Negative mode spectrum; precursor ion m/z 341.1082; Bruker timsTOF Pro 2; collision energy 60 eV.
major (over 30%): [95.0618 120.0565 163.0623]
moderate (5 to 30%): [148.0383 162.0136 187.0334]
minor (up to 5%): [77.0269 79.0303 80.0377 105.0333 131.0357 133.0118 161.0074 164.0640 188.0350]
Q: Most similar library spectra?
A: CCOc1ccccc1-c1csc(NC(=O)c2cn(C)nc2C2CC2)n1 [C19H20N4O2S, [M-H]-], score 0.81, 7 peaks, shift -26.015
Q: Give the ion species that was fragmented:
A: [M-H]-
Q: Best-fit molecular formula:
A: C17H18N4O2S
Q: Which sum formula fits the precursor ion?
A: C17H17N4O2S-
Q: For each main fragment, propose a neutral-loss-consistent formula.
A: 187.0334 C10H7N2S-, 120.0565 C6H6N3-, 95.0618 C5H7N2-
Q: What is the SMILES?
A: COc1ccc(C)cc1-c1csc(NC(=O)c2cnn(C)c2C)n1
Q: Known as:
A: N-[4-(2-methoxy-5-methylphenyl)-1,3-thiazol-2-yl]-1,5-dimethyl-1H-pyrazole-4-carboxamide
